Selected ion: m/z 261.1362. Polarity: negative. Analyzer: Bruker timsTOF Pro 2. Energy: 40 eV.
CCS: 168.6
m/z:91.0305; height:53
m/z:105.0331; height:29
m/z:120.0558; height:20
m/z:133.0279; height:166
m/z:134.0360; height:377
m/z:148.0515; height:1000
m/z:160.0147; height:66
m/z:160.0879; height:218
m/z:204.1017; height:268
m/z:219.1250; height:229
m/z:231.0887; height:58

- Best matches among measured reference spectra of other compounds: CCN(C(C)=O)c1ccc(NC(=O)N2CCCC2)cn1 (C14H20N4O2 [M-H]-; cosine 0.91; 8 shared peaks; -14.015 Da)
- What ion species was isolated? [M-H]-
- Candidate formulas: C13H18N4O2 (+1.9 ppm), C10H19FN4O3 (-2.5 ppm), C8H19ClN8 (+5.2 ppm), C8H18F4N4O (+6.9 ppm); 8 CHNOPSFCl formulas within 10 ppm
- Give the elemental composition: C13H18N4O2
- Formula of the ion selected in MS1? C13H17N4O2-
- Major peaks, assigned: 231.0887 C11H11N4O2-, 219.1250 C11H15N4O-, 160.0879 C9H10N3-, 148.0515 C7H6N3O-, 134.0360 C6H4N3O-, 91.0305 C5H3N2-
- Write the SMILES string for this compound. C(C)(=O)N(C)c1ccc(NC(=O)N2CCCC2)cn1
